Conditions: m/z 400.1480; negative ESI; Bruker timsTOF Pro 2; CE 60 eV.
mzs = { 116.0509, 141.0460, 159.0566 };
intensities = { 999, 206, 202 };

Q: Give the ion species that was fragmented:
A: [M-H]-
Q: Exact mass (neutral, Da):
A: 401.1551
Q: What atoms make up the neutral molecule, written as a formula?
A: C21H21F2N3O3
Q: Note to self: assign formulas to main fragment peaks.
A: 159.0566 C9H7N2O-, 141.0460 C9H5N2-, 116.0509 C8H6N-
Q: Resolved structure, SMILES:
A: c1(OC(F)F)ccc(CN(C)C(=O)CCNC(=O)c2c[nH]c3ccccc23)cc1
